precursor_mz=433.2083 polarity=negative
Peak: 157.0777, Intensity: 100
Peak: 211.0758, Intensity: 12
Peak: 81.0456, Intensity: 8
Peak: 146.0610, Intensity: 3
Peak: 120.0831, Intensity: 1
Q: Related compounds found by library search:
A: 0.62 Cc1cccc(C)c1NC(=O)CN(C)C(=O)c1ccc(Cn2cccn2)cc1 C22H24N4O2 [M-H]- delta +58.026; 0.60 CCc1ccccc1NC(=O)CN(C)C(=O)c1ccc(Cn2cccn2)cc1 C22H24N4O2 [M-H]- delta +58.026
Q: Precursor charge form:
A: [M+HCOO]-
Q: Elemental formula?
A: C21H26F2N4O
Q: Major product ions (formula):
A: 157.0777 C10H9N2-, 81.0456 C4H5N2-
Q: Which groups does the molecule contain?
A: urea; benzene ring; imidazole
Q: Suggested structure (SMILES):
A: Cc1nccn1-c1ccc(C(C)NC(=O)NC2CCC3(CC2)CC3(F)F)cc1
Q: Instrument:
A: Bruker timsTOF Pro 2
Q: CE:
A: 60 eV
Q: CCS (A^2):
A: 211.8
